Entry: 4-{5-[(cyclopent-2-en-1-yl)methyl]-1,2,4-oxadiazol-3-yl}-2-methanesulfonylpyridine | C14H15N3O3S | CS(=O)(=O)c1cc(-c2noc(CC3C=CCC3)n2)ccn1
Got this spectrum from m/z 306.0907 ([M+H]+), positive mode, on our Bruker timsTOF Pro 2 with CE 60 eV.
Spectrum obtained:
mz,intensity,formula
103.030,370,C6H3N2+
107.048,109,
119.025,406,C6H3N2O+
121.040,999,C6H5N2O+
137.035,620,
183.023,134,
